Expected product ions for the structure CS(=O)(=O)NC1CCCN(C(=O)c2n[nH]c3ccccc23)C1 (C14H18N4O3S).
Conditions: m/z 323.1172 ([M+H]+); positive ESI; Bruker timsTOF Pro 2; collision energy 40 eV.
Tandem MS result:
large [> 30 %]: [145.040]
medium [5–30 %]: [84.081 / 179.086]
small [≤ 5 %]: [90.034 / 117.045]
